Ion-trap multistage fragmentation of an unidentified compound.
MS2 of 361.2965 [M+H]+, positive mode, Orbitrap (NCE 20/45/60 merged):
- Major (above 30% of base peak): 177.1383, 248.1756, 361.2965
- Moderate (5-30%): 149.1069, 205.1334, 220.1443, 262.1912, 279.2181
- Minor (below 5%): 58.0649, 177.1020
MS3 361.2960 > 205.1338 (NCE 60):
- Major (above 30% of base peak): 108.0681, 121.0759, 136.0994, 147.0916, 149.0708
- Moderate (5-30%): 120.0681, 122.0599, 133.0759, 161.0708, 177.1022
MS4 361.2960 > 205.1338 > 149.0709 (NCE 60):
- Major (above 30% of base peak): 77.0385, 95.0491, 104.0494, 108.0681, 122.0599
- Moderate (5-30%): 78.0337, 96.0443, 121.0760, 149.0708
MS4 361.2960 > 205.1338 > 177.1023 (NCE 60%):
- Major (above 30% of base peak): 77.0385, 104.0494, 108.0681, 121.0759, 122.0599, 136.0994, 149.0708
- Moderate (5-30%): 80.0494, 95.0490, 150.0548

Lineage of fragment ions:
C21H37N4O+ -(C9H20N2)-> C12H17N2O+ -(C4H8)-> C8H9N2O+
C21H37N4O+ -(C9H20N2)-> C12H17N2O+ -(C2H4)-> C10H13N2O+
FORMULA: C21H36N4O
NAME: N-{2-[cyclohexyl(methyl)amino]ethyl}-3-[2-(diethylamino)pyridin-4-yl]propanamide
SMILES: CCN(CC)c1cc(CCC(=O)NCCN(C)C2CCCCC2)ccn1
